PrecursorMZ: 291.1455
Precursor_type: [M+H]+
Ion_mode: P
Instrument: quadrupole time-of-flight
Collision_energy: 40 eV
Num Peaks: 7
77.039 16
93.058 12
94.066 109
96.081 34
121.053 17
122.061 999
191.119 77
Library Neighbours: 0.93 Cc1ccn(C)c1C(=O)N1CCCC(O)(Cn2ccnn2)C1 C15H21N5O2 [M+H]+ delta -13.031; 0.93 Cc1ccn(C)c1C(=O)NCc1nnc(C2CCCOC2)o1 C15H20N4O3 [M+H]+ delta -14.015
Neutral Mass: 290.1379
Formula: C14H18N4O3
Fragments: 191.119 C11H15N2O+; 122.061 C7H8NO+; 96.081 C6H10N+; 94.066 C6H8N+
Groups: amide, pyrazole
Smiles: Cc1cc(C)c(C(=O)NC2COCC2Oc2cn[nH]c2)[nH]1
